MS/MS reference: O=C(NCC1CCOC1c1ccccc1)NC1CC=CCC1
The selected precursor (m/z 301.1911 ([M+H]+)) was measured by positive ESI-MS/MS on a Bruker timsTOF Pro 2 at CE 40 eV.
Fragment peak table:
major [above 30% of base peak]: [128.063	143.086	81.070]
moderate [5-30%]: [127.054	91.054	115.054	153.102	79.054	117.070	96.081	93.070	73.040	131.085]
minor [below 5%]: [141.068	77.038	81.033	98.097	110.096]
